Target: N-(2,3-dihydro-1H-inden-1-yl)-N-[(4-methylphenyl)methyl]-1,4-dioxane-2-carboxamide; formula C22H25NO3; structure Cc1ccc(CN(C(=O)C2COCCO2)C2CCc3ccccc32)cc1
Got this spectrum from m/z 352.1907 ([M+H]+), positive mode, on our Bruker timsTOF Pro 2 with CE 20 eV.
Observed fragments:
m/e | Rel. Int.
:--- | :---
105.0697 | 100
236.1279 | 33
248.0391 | 7
